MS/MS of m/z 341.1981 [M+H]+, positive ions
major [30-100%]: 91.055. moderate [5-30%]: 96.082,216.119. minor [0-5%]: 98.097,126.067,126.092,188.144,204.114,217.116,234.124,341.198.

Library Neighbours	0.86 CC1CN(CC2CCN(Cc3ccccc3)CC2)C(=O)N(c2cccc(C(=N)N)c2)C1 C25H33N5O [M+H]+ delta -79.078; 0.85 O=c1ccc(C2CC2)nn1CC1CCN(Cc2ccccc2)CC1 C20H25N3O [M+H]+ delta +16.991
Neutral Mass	340.1899
Candidate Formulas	C19H24N4O2 (+2.6 ppm), C11H28N6O4S (+4.6 ppm), C12H21FN10O (+7.2 ppm), C16H28N4O2S (-7.3 ppm); 37 CHNOPSFCl formulas within 10 ppm
Formula	C19H24N4O2
Precursor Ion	C19H25N4O2+
Fragments	188.144 C13H18N+; 126.067 C5H8N3O+; 98.097 C6H12N+; 96.082 C6H10N+; 91.055 C7H7+
Smiles	Cn1ccnc(NC(=O)C2(C)CCN(Cc3ccccc3)CC2)c1=O
Instrument	Bruker timsTOF Pro 2
Collision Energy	40 eV
Ccs	186.2
